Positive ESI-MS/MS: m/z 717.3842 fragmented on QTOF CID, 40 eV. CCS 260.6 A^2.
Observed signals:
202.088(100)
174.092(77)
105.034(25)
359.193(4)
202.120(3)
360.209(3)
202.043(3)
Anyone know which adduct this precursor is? [2M+H]+. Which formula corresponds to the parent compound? C20H26N2O4. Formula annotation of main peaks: 202.088 C12H12NO2+; 174.092 C11H12NO+; 105.034 C7H5O+. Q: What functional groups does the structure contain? amide, benzene ring, morpholine, pyrrolidine. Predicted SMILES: O=C(C1CCCN1C(=O)c1ccccc1)N1CCOC2(CCOCC2)C1.
